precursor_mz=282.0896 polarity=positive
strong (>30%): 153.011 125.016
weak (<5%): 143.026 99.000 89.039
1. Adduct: [M+H]+
2. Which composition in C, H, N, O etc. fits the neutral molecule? C14H16ClNO3
3. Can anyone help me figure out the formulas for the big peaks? 153.011 C8H6ClO+, 125.016 C7H6Cl+, 89.039 C7H5+
4. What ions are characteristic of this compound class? 125.016 = chlorobenzyl
5. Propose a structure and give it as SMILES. Cc1ccc(C(=O)N2CCCC(C(=O)O)C2)cc1Cl
6. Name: 1-(3-chloro-4-methylbenzoyl)piperidine-3-carboxylic acid
7. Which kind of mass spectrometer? Bruker timsTOF Pro 2
8. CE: 40 eV
9. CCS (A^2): 161.8
